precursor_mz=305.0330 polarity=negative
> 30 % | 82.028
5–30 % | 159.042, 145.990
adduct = [M-H]-
candidate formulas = C10H9F3N4O2S (+1.5 ppm), C15H6N4O4 (+4.5 ppm), C20H6N2O2 (-8.7 ppm); 77 CHNOPSFCl formulas within 10 ppm
formula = C10H9F3N4O2S
precursor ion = C10H8F3N4O2S-
fragments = 159.042 C8H6F3-
name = N-(4H-1,2,4-triazol-3-yl)-1-[2-(trifluoromethyl)phenyl]methanesulfonamide
smiles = O=S(=O)(Cc1ccccc1C(F)(F)F)Nc1nnc[nH]1
instrument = Bruker timsTOF Pro 2
collision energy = 40 eV
ccs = 154.1
